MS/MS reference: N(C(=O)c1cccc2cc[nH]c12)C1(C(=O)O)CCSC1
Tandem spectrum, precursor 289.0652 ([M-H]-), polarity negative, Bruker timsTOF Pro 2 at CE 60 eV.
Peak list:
<pre>
114.0348 [48]
115.0422 [62]
116.0502 [999]
141.0455 [125]
158.0606 [103]
159.0576 [85]
</pre>
